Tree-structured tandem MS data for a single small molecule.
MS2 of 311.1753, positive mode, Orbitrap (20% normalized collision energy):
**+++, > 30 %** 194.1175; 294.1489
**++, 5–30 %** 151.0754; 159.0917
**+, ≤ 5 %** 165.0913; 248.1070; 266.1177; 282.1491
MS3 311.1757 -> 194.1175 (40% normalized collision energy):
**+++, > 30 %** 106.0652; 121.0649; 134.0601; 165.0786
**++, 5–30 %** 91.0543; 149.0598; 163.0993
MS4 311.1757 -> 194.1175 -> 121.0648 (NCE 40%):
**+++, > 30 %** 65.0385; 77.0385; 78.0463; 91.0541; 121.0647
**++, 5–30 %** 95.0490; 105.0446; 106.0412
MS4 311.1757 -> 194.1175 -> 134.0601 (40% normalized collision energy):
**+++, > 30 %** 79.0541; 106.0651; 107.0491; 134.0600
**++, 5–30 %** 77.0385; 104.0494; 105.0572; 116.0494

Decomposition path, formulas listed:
C19H23N2O2+ -(C8H7N)-> C11H16NO2+ -(C3H7NO)-> C8H9O+
C19H23N2O2+ -(C8H7N)-> C11H16NO2+ -(C3H8O)-> C8H8NO+
adduct	[M+H]+
formula	C19H22N2O2
smiles	CCOc1ccc(C(CN)c2c[nH]c3ccccc23)cc1OC
